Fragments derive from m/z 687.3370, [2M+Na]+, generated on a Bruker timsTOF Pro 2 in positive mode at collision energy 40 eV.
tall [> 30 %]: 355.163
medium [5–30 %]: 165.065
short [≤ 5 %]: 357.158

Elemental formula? C18H24N2O4. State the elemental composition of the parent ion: C36H48N4NaO8+. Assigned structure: COc1ccc(C2(NC(=O)CNC(=O)C3CC3)CCOCC2)cc1.
